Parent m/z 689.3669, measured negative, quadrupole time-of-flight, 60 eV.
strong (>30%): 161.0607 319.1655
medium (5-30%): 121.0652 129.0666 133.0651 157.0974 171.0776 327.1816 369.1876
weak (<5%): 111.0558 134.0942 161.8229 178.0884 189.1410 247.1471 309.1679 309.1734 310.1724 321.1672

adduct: [2M-H]-
formula: C19H27N3OS
precursor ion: C38H53N6O2S2-
fragments: 133.0651 C9H9O-
smiles: Cc1cccc(CC(CO)NC2CCN(c3nc(C)cs3)CC2)c1
